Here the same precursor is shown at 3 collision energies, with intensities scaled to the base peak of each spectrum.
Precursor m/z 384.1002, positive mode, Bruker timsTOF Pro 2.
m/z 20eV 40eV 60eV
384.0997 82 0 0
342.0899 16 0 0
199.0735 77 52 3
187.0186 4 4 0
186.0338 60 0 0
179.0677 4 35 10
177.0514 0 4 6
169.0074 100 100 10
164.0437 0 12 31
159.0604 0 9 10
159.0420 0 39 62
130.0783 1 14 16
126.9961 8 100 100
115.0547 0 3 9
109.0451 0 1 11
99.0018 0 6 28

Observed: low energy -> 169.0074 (C6H5N2O2S+) base peak; high energy -> 126.9961 (C4H3N2OS+) base peak.
adduct: [M+H]+
fragments: 342.0899 C15H15F3N3OS+; 199.0735 C11H10F3+; 169.0074 C6H5N2O2S+; 159.0604 C11H8F+; 159.0420 C8H6F3+; 126.9961 C4H3N2OS+; 109.0451 C7H6F+
formula: C17H16F3N3O2S
name: 2-acetamido-N-[(1r,3r)-3-[4-(trifluoromethyl)phenyl]cyclobutyl]-1,3-thiazole-4-carboxamide
smiles: CC(=O)Nc1nc(C(=O)NC2CC(c3ccc(C(F)(F)F)cc3)C2)cs1
